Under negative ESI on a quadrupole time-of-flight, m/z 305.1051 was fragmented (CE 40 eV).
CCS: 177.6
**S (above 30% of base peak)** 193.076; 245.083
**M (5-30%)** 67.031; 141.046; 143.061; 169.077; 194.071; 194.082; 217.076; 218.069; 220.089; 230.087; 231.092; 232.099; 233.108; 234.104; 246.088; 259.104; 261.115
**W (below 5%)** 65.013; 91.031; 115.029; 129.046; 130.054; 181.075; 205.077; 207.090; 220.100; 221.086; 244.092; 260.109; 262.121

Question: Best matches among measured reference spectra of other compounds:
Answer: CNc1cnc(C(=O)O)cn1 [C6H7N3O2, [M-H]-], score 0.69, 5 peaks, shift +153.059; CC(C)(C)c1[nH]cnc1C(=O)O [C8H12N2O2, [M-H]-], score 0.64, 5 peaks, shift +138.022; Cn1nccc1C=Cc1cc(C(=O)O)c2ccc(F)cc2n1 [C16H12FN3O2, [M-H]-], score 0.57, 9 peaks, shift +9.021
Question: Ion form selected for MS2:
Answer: [M-H]-
Question: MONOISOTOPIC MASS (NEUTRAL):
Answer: 306.1117
Question: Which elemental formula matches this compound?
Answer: C17H14N4O2
Question: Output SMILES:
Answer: Cn1nccc1C=Cc1nc(-c2ccccc2)ncc1C(=O)O
